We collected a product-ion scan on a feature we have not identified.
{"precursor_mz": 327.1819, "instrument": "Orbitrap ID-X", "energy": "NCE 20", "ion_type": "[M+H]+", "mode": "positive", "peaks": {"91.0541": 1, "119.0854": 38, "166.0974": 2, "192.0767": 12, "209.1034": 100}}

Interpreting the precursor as [M+H]+ gives M = 327.1819 - 1.0073, i.e. 326.1746 Da.
15 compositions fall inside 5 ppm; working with C18H22N4O2 (+1.1 ppm; RDBE 10).
Candidate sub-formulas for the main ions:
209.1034 C9H13N4O2+, loss of C9H10
192.0767 C9H10N3O2+, loss of C9H13N
119.0854 C9H11+, loss of C9H12N4O2
With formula C18H22N4O2, the structure that explains the spectrum is CN(C)C(=O)c1ccnc(NC(=O)NC(C)(C)c2ccccc2)c1.
